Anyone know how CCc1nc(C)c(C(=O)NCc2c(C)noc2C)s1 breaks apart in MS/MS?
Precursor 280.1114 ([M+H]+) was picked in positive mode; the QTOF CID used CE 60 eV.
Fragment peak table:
[68.050, 6][C4H6N+] [70.996, 10] [73.011, 14] [100.022, 4][C4H6NS+] [113.030, 100][C5H7NS+] [126.038, 3][C6H8NS+] [128.053, 23][C6H10NS+] [138.025, 3][C6H6N2S+] [139.009, 3][C6H5NOS+] [154.032, 4][C7H8NOS+] [156.035, 3][C6H8N2OS+] [171.059, 3][C7H11N2OS+]
Collision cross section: 172.4
